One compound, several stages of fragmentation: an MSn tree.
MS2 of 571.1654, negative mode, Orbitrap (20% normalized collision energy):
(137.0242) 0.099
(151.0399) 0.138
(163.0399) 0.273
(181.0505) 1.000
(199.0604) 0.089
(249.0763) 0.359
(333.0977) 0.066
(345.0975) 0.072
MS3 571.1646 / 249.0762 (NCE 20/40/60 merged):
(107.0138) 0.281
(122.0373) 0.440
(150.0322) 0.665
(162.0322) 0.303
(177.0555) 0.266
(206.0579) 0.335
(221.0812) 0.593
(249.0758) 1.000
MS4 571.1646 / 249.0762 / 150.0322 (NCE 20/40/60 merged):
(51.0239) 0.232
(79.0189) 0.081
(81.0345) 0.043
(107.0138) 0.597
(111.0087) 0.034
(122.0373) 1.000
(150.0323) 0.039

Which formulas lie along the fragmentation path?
C25H31O15-, minus C12H18O10 gives C13H13O5-, minus C5H7O2 gives C8H6O3-
adduct: [M+HCOO]-
formula: C24H30O13
smiles: COc1ccc(C(=O)OC2C3C=COC(OC4OC(CO)C(O)C(O)C4O)C3C3(CO)OC23)cc1OC
name: 6-O-Veratroylcatalpol
reported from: Veronica persica, Veronica kellereri, Veronica cymbalaria, Catalpa ovata, among others
